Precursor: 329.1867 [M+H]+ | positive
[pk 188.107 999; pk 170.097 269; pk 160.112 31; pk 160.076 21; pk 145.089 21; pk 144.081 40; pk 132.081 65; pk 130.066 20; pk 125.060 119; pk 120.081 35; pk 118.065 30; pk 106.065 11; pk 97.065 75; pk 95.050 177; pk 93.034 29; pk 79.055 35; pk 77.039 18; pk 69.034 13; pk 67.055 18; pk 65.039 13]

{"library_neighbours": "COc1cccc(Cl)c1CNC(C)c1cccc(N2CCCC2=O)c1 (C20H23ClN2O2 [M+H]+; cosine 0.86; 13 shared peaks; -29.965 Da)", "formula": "C19H24N2O3", "fragments": "188.107 C12H14NO+; 170.097 C12H12N+; 125.060 C7H9O2+; 97.065 C6H9O+; 95.050 C6H7O+", "smiles": "COCC(NC(C)c1cccc(N2CCCC2=O)c1)c1ccco1", "instrument": "Bruker timsTOF Pro 2", "collision_energy": "40 eV", "ccs": "178.8"}
